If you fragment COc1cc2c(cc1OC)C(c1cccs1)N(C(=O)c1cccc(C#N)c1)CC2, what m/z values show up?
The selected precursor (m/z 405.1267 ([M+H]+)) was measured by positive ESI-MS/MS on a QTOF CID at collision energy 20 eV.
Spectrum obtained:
m/z 130.029 = 0.06 C8H4NO+; 225.092 = 0.08; 259.079 = 0.20 C15H15O2S+; 321.124 = 1.00 C19H17N2O3+
